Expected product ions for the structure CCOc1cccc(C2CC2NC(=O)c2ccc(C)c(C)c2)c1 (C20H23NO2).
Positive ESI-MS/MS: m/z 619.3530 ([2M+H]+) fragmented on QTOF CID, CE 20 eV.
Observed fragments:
+++ (over 30%): 310.180. ++ (5 to 30%): 133.063, 161.097.
